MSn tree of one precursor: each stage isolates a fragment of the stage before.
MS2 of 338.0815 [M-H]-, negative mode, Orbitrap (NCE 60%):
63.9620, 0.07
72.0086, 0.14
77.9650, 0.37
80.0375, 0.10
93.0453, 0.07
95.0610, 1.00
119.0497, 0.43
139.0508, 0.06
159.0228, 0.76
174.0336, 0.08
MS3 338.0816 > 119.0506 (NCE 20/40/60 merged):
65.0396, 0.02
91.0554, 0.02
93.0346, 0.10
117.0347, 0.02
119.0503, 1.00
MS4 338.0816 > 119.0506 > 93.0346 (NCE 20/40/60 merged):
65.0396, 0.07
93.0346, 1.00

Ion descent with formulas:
C14H16N3O5S- -(C6H9N3O4S)-> C8H7O- -(C2H2)-> C6H5O-
1. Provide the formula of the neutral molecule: C14H17N3O5S
2. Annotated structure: c1nn(C)c(C)c1S(=O)(=O)NC(Cc1ccc(O)cc1)C(=O)O
